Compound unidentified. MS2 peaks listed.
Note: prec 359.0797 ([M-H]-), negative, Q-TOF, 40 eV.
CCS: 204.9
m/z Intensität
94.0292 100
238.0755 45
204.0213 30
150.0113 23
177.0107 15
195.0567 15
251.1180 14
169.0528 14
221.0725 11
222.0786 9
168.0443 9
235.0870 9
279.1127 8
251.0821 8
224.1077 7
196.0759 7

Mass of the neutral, [M-H]- basis: 359.0797 + 1.0073 = 360.0870 Da
Elemental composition C18H17ClN2O4 (-2.0 ppm, RDBE 11), picked from 125 formulas within 10 ppm.
Assigned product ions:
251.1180 C16H15N2O-, loss of C2HClO3
238.0755 C14H10N2O2-, loss of C4H6ClO2
235.0870 C15H11N2O-, loss of C3H5ClO3
221.0725 C14H9N2O-, loss of C4H7ClO3
204.0213 C11H7ClNO-, loss of C7H9NO3
177.0107 C10H6ClO-, loss of C8H10N2O3
94.0292 C5H4NO-, loss of C13H12ClNO3
Bond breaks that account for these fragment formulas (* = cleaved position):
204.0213 *c1ccc(Oc2ccncc2)c(Cl)c1
94.0292 *Oc1ccncc1
Structure: CC(C(=O)O)N(C(=O)c1ccc(Oc2ccncc2)c(Cl)c1)C1CC1 (C18H17ClN2O4).
